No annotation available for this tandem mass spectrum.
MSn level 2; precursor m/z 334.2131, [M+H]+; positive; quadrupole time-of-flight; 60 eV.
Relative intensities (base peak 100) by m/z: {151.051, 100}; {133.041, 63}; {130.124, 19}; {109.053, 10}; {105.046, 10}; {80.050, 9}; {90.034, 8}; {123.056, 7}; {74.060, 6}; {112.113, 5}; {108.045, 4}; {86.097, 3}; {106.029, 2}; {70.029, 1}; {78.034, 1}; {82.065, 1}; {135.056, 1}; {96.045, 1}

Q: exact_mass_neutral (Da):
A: 333.2052
Q: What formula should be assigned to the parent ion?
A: C18H28N3O3+
Q: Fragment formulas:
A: 151.051 C7H7N2O2+, 133.041 C7H5N2O+, 130.124 C7H16NO+, 109.053 C6H7NO+, 105.046 C6H5N2+
Q: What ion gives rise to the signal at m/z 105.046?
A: C6H5N2+
Q: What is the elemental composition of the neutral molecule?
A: C18H27N3O3
Q: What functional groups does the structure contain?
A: urea; pyridine; morpholine
Q: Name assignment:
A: N-{[2-(cyclopropylmethoxy)pyridin-4-yl]methyl}-2-propylmorpholine-4-carboxamide
Q: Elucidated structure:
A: CCCC1CN(C(=O)NCc2ccnc(OCC3CC3)c2)CCO1
